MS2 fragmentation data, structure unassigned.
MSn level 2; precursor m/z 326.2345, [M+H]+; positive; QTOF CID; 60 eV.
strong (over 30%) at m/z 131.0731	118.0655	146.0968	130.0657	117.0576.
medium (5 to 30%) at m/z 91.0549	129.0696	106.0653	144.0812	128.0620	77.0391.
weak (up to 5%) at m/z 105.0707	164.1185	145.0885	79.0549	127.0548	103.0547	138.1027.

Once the [M+H]+ adduct is accounted for, M = 326.2345 - 1.0073 = 325.2272 Da.
Mass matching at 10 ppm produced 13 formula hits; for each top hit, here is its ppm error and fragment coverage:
C16H28FN5O -1.7 ppm, 79%
C19H27N5 +1.8 ppm, 100%
C16H31N5S -8.6 ppm, 78%
The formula C19H27N5 best accounts for the observed fragments, at +1.8 ppm and RDBE 9.
Fragments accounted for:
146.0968 C10H12N+, loss of C9H16N4
144.0812 C10H10N+, loss of C9H18N4
131.0731 C9H9N+, loss of C10H19N4
130.0657 C9H8N+, loss of C10H20N4
129.0696 C10H9+, loss of C9H19N5
118.0655 C8H8N+, loss of C11H20N4
117.0576 C8H7N+, loss of C11H21N4
106.0653 C7H8N+, loss of C12H20N4
91.0549 C7H7+, loss of C12H21N5; benzyl/tropylium
Fragment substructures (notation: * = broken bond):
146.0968 *C1CCCNc2ccccc21
144.0812 *C1CCCNc2ccccc21
131.0731 *CCCNc1ccccc1*
130.0657 *CCCNc1ccccc1*
Identified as CC(C)c1nnc2n1CC(NC1CCCNc3ccccc31)CC2 (molecular formula C19H27N5).
Alternative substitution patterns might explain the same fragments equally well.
